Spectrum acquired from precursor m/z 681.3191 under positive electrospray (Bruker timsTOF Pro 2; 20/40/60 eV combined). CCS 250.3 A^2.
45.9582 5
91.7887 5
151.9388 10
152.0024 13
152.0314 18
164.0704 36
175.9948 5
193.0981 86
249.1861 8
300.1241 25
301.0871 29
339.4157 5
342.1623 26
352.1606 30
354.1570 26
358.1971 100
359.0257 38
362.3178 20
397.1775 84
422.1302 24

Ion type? [2M+Na]+. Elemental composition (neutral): C16H27NO4S. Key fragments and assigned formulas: 301.0871 C15H18NaO3S+. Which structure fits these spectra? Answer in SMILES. CS(=O)(=O)C1(C(=O)NCC2CCC3(CCCCC3)O2)CCC1.
